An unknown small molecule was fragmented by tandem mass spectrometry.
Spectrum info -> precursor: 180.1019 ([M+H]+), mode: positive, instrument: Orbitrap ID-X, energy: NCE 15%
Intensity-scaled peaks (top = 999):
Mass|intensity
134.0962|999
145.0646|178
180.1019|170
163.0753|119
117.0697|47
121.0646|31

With [M+H]+ as the ion type, we get M = 180.1019 - 1.0073 = 179.0946.
Exam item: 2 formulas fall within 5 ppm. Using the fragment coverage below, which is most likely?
C10H13NO2 0.0 ppm, 87%
C5H14ClN5 +4.7 ppm, 0%
No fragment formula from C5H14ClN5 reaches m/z 134.0962, yet C10H13NO2 explains it as C9H12N+.
Fragment-based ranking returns C10H13NO2; error = 0.0 ppm, RDBE = 5.
Given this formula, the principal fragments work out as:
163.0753 C10H11O2+, loss of ammonia (H3N)
145.0646 C10H9O+, loss of H5NO
134.0962 C9H12N+, loss of formic acid (or H2O + CO) (CH2O2)
121.0646 C8H9O+, loss of C2H5NO
117.0697 C9H9+, loss of CH5NO2
The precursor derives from 2-Amino-3-(o-tolyl)propanoic acid (C10H13NO2), SMILES Cc1ccccc1CC(N)C(=O)O.
